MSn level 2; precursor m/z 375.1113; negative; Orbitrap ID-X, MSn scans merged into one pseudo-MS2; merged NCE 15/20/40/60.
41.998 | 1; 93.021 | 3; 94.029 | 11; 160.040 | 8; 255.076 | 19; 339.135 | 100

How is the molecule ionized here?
[M+Cl]-
Molecular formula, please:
C19H20N2O4
Which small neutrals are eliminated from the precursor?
ClH (hydrogen chloride) to 339.135
Which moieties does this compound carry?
amide; ketone; benzene ring; pyridine
In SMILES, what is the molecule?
N(C(=O)c1ccnc(OC2CCOCC2)c1)c1ccc(C(C)=O)cc1
